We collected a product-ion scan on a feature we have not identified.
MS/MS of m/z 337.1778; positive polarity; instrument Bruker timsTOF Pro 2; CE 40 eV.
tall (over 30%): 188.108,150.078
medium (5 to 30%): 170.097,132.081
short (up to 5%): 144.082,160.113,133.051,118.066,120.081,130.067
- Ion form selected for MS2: [M+H]+
- MolecularFormula: C18H20N6O
- Report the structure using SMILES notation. CC(Nc1ncnc2c1cnn2C)c1cccc(N2CCCC2=O)c1
